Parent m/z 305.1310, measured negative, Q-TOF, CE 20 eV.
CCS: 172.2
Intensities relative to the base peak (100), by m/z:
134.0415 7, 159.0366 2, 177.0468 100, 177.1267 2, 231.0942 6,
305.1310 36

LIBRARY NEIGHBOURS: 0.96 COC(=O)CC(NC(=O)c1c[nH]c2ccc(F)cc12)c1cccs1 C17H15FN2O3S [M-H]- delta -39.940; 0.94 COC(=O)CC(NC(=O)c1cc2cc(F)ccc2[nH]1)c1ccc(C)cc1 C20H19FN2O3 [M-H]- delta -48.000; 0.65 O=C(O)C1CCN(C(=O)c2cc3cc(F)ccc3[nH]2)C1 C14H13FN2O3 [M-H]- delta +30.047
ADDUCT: [M-H]-
FORMULA: C16H19FN2O3
FRAGMENTS: 231.0942 C13H12FN2O-, 177.0468 C9H6FN2O-, 134.0415 C8H5FN-
SMILES: CCC(C)(CC(=O)OC)NC(=O)c1c[nH]c2cc(F)ccc12
